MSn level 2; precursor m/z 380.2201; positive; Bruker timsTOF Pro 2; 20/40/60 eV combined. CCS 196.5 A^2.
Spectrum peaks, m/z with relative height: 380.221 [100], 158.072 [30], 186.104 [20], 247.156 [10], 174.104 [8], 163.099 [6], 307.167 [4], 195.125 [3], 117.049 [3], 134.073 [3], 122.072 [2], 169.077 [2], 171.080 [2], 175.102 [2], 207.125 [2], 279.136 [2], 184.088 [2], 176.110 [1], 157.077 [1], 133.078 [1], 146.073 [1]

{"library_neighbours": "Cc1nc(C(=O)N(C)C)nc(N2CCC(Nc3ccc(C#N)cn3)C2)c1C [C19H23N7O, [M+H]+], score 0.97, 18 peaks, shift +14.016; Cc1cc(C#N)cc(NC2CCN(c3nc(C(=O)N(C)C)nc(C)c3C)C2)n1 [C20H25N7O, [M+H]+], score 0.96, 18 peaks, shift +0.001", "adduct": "[M+H]+", "neutral_mass": "379.2121", "formula": "C20H25N7O", "fragments": "307.167 C17H19N6+; 247.156 C13H19N4O+; 195.125 C9H15N4O+; 186.104 C11H12N3+; 174.104 C10H12N3+; 163.099 C8H11N4+; 158.072 C9H8N3+", "rdbe": "12", "groups": "amide; nitrile; pyridine; pyrrolidine; pyrimidine", "smiles": "Cc1cc(NC2CCN(c3nc(C(=O)N(C)C)nc(C)c3C)C2)ncc1C#N", "name": "4-[(3R)-3-[(5-cyano-4-methylpyridin-2-yl)amino]pyrrolidin-1-yl]-N,N,5,6-tetramethylpyrimidine-2-carboxamide"}
